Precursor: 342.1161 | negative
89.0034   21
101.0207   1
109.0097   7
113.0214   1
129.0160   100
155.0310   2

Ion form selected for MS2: [M-H]-. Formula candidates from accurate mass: C16H19F2NO5 (+0.7 ppm), C12H18FN7O2S (+2.1 ppm), C9H22FN7O2S2 (-7.8 ppm); 66 CHNOPSFCl formulas within 10 ppm. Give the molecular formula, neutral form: C16H19F2NO5. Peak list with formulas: 129.0160 C6H3F2O-; 109.0097 C6H2FO-; 89.0034 C6HO-. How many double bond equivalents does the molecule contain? 7. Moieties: carboxylic acid; amide; benzene ring; aryl fluoride. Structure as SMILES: CC(Oc1ccc(F)c(F)c1)C(=O)N(CC(=O)O)C1CCOCC1. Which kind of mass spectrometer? Bruker timsTOF Pro 2. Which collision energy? 60 eV. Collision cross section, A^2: 178.8.
